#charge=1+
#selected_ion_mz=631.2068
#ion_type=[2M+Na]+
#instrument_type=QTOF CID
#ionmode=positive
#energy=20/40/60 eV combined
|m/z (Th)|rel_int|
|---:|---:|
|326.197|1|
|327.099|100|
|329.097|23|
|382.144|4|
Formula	C15H17ClN4O
Fragments	327.099 C15H17ClN4NaO+
